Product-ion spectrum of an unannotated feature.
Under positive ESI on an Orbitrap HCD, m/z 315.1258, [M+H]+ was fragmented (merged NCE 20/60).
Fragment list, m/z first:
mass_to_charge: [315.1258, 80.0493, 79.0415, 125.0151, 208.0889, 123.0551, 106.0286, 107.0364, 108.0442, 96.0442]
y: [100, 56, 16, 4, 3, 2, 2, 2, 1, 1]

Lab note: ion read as [M+H]+, so M = 315.1258 - 1.0073 = 314.1185 Da.
Accurate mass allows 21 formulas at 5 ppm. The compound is C18H19ClN2O (-0.2 ppm, 10 rings plus double bonds).
Fragment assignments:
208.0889 C12H15ClN+, loss of C6H5NO
125.0151 C7H6Cl+, loss of C11H14N2O; chlorobenzyl
80.0493 C5H6N+, loss of C13H14ClNO
79.0415 C5H5N+, loss of C13H15ClNO
Hence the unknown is O=C(c1ccncc1)N1CCCCC(c2ccc(Cl)cc2)C1, corresponding to C18H19ClN2O.
